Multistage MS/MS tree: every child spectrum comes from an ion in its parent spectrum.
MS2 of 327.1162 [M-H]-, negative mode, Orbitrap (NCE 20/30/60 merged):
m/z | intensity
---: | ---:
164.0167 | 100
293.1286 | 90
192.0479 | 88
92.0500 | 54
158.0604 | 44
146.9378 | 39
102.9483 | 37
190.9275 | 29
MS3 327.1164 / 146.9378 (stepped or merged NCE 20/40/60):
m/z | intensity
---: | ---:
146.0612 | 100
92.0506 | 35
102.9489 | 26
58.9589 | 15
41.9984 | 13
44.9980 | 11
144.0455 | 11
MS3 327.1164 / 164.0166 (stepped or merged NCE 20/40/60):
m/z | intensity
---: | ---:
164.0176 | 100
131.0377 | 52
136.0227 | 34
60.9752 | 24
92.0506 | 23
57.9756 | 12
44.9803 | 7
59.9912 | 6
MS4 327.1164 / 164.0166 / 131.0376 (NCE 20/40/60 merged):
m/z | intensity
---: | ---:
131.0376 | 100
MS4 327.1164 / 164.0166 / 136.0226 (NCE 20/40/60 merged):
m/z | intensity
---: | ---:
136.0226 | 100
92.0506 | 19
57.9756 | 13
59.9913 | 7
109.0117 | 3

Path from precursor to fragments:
C18H19N2O2S-, minus C10H13NO gives C8H6NOS-, minus HS gives C8H5NO-
C18H19N2O2S-, minus C10H13NO gives C8H6NOS-, minus CO gives C7H6NS-
Q: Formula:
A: C18H20N2O2S
Q: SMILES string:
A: Cc1ccc(NC(=O)CSCC(=O)Nc2ccccc2)c(C)c1
